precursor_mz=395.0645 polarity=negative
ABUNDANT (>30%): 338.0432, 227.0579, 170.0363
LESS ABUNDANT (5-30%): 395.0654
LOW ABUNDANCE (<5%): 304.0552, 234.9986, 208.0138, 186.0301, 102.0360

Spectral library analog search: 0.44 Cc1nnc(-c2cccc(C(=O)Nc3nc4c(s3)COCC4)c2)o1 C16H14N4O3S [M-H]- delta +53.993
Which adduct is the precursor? [M-H]-
Formula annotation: C19H16N4O2S2
Identity: 4-(5-methyl-1,3,4-oxadiazol-2-yl)-N-[5-methyl-4-(5-methylthiophen-2-yl)-1,3-thiazol-2-yl]benzamide
Translate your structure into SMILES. Cc1nnc(-c2ccc(C(=O)Nc3nc(-c4ccc(C)s4)c(C)s3)cc2)o1
Which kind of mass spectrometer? Bruker timsTOF Pro 2
Which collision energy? 40 eV
CCS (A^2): 205.7
